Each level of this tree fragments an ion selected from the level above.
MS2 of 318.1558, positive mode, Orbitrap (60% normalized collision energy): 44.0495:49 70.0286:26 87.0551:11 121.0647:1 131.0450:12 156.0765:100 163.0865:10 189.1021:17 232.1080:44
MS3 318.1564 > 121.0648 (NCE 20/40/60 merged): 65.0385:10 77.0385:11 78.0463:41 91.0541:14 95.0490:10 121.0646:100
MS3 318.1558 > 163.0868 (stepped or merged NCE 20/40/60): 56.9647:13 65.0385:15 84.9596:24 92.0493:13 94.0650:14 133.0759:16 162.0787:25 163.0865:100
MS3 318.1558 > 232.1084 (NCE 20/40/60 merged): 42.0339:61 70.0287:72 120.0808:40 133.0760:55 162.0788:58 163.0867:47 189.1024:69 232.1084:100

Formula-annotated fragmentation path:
C15H20N5O3+ -(C6H9N3O2)-> C9H11N2O+
C15H20N5O3+ -(C3H6N2O)-> C12H14N3O2+
Adduct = [M+H]+
Formula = C15H19N5O3
Smiles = Cc1nn(CCNC(=O)N2CCNC2=O)c(C)c1-c1ccco1
